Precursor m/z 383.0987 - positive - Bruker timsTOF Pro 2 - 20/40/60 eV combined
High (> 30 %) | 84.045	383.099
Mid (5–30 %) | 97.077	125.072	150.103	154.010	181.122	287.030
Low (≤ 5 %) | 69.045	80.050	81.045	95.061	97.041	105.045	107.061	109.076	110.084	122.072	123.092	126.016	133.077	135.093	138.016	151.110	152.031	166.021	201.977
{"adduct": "[M+H]+", "formula": "C16H16F2N4O3S", "smiles": "CCn1cc(C2OCCC2NS(=O)(=O)c2c(F)cc(C#N)cc2F)cn1", "name": "4-cyano-N-[(2R,3S)-2-(1-ethyl-1H-pyrazol-4-yl)oxolan-3-yl]-2,6-difluorobenzene-1-sulfonamide"}
